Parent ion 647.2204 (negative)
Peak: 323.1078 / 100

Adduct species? [2M-H]-. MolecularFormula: C15H20N2O4S. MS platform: Bruker timsTOF Pro 2. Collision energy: 20 eV. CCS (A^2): 241.0.
